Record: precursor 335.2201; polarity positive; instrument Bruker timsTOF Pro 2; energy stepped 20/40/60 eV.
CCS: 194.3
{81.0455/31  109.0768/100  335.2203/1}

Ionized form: [M+H]+
Formulas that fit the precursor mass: C16H26N6O2 (+3.3 ppm), C13H30N6O2S (-6.8 ppm), C17H35O2PS (+9.8 ppm); 22 CHNOPSFCl formulas within 10 ppm
Identify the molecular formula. C16H26N6O2
double_bond_equivalents: 7
Compound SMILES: CCn1cc(CNCC2CC(c3nn(C)c(=O)n3C)CC2O)cn1
